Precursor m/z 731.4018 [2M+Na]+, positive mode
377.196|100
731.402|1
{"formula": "C20H26N4O2", "instrument": "Bruker timsTOF Pro 2", "collision_energy": "stepped 20/40/60 eV", "ccs": "276.5"}
